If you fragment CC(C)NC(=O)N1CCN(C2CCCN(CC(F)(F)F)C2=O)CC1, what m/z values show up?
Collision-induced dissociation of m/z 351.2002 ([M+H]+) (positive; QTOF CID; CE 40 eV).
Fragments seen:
strong (>30%): 152.069 [C6H9F3N+] 266.148 [C11H19F3N3O+]
medium (5-30%): 139.124 [C8H15N2+] 223.106 [C9H14F3N2O+]
weak (<5%): 87.093 [C4H11N2+] 193.096 [C8H12F3N2+] 250.117 [C10H15F3N3O+] 292.127 [C12H17F3N3O2+]
CCS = 182.7
